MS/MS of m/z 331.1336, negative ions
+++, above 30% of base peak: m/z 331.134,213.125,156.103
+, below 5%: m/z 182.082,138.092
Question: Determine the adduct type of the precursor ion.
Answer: [M-H]-
Question: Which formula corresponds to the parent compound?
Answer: C14H24N2O5S
Question: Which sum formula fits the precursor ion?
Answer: C14H23N2O5S-
Question: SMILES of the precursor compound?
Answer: CN(C(=O)N1CCC(CCC(=O)O)CC1)C1CCS(=O)(=O)C1
Question: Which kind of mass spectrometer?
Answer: Bruker timsTOF Pro 2
Question: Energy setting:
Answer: stepped 20/40/60 eV
Question: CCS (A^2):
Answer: 172.3
